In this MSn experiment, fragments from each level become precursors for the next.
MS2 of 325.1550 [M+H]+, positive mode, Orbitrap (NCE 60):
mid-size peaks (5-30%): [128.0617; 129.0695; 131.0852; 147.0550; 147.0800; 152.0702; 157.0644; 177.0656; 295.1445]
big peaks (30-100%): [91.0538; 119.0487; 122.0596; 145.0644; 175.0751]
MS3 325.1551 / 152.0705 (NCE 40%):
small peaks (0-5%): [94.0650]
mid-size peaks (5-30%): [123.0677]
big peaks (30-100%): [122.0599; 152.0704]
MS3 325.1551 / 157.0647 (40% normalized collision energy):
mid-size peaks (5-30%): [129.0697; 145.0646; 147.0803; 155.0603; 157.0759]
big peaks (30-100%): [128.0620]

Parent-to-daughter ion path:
C19H21N2O3+, minus C8H12N2O2 gives C11H9O+
1. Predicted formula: C19H20N2O3
2. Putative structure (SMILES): O=C(Nc1cnc2c(c1)COCC2)c1cccc(C2CCOC2)c1
